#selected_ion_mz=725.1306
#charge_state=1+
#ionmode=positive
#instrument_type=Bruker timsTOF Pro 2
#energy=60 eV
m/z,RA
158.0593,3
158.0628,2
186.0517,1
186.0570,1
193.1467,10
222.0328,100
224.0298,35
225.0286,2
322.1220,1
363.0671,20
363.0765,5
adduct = [2M+H]+
neutral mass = 362.0604
formula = C16H15ClN4O2S
smiles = O=C(Nc1nnc(C2CC2)s1)c1ccc(Cl)c(N2CCCC2=O)c1
